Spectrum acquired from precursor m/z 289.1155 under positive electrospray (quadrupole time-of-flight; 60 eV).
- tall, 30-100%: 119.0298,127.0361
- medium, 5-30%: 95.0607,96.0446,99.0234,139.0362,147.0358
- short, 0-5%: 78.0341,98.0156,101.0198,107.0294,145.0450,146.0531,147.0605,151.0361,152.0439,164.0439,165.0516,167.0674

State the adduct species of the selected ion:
[M+H]+
Which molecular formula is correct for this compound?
C16H14F2N2O
Q: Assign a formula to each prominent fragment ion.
152.0439 C9H6F2+, 151.0361 C9H5F2+, 146.0531 C10H7F+, 139.0362 C8H5F2+, 127.0361 C7H5F2+, 96.0446 C5H6NO+, 95.0607 C5H7N2+
Identify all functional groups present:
amide, benzene ring, pyridine, aryl fluoride
What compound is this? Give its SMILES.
O=C(Nc1ccncc1)C1(c2ccc(F)cc2F)CCC1
Record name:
1-(2,4-difluorophenyl)-N-(pyridin-4-yl)cyclobutane-1-carboxamide
